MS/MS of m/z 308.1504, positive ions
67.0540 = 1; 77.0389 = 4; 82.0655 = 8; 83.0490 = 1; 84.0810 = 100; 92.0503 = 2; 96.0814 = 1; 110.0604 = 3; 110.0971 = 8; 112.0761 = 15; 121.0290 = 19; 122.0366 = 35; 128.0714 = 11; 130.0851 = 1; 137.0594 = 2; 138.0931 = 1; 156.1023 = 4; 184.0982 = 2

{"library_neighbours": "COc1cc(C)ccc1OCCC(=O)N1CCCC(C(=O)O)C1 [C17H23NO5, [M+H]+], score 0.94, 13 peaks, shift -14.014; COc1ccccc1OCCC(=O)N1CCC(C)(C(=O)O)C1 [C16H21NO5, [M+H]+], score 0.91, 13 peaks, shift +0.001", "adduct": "[M+H]+", "candidate_formulas": "C16H21NO5 (+3.7 ppm), C15H22N3O2P (-6.0 ppm), C10H22N5O4P (+7.1 ppm), C17H22FNOS (+8.2 ppm); 24 CHNOPSFCl formulas within 10 ppm", "formula": "C16H21NO5", "precursor_ion": "C16H22NO5+", "groups": "carboxylic acid, amide, methoxy, benzene ring, piperidine", "smiles": "C1CCC(C(=O)O)CN1C(=O)CCOc1ccccc1OC", "instrument": "Bruker timsTOF Pro 2", "collision_energy": "60 eV", "ccs": "169.8"}
